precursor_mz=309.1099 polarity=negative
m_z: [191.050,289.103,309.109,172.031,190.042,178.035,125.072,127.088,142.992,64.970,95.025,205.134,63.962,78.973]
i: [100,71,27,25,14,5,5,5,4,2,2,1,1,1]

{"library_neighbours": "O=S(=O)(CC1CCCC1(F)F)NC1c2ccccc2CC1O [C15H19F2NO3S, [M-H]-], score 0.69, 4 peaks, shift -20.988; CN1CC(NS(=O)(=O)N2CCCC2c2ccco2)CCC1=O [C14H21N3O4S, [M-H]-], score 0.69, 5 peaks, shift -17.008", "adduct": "[M-H]-", "formula": "C12H20F2N2O3S", "fragments": "289.103 C12H18FN2O3S-, 191.050 C6H11N2O3S-, 172.031 C6H8N2O2S-", "rdbe": "3", "smiles": "CCN1CC(NS(=O)(=O)CC2CCCC2(F)F)CC1=O", "instrument": "Bruker timsTOF Pro 2", "collision_energy": "stepped 20/40/60 eV", "ccs": "170.3"}
